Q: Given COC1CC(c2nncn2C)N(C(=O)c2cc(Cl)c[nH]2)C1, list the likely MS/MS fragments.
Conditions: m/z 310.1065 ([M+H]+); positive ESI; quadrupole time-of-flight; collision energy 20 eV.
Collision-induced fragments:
**intense [above 30% of base peak]** 183.1251, 100.0767, 310.1077, 84.0565
**faint [below 5%]** 227.0593, 68.0501
Collision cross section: 174.9
